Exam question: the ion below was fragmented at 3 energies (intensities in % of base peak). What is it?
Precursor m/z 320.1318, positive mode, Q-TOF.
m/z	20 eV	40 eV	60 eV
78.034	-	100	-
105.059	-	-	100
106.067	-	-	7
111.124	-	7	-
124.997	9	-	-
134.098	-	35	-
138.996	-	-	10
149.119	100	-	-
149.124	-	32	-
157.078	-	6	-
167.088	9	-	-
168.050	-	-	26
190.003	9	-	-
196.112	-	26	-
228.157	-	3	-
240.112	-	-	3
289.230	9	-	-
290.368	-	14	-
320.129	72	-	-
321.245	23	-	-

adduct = [M+H]+
fragments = 134.098 C9H12N+
formula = C17H21NO3S
smiles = CCN(c1cc(C)ccc1C)S(=O)(=O)c1ccccc1OC
